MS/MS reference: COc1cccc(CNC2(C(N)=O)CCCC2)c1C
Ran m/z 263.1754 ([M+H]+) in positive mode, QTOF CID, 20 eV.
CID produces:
ProductMz: 105.0703; 135.0808; 218.1544; 263.1757
Abundance: 11; 100; 26; 7
